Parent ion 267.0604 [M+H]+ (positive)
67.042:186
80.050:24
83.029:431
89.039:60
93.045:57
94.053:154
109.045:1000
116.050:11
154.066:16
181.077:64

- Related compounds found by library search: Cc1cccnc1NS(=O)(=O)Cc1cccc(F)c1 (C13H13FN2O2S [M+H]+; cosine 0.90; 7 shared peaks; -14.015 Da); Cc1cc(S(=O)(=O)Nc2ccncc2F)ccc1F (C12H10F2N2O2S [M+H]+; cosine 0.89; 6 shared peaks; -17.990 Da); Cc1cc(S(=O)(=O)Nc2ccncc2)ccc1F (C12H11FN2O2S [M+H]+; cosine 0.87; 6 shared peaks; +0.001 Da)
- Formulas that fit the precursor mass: C12H11FN2O2S (+2.2 ppm), C12H14N2OS2 (-6.1 ppm), C9H9F3N2O4 (+6.3 ppm), C8H11FN2O7 (-7.2 ppm); 38 CHNOPSFCl formulas within 10 ppm
- Best-fit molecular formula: C12H11FN2O2S
- Fragment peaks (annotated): 109.045 C7H6F+, 94.053 C5H6N2+, 89.039 C7H5+
- Going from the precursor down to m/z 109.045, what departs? C5H6N2O2S
- In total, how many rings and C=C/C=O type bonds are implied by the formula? 8
- List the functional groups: sulfonamide, benzene ring, pyridine, aryl fluoride
- Elucidated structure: O=S(=O)(Cc1ccc(F)cc1)Nc1cccnc1
- Which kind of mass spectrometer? Bruker timsTOF Pro 2
- Energy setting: 60 eV
- CCS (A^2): 154.3
